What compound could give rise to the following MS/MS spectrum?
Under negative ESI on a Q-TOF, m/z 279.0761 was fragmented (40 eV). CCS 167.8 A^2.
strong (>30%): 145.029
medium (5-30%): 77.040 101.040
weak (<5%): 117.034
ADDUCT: [M-H]-
FORMULA: C16H12N2O3
NAME: 4-oxo-N-[(pyridin-4-yl)methyl]-4H-chromene-2-carboxamide
SMILES: O=C(NCc1ccncc1)c1cc(=O)c2ccccc2o1
